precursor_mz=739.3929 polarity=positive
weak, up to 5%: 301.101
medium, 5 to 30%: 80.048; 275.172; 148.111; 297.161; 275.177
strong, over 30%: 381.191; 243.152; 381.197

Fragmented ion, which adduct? [2M+Na]+. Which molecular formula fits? C19H26N4O3. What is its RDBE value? 9. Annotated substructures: amide, methoxy, tertiary amine, benzene ring, pyrrolidine. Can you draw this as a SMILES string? CCN(C(=O)CN1CC(OC)CC1c1nc(C)no1)c1ccccc1C. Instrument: Bruker timsTOF Pro 2. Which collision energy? 60 eV. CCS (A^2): 263.1.
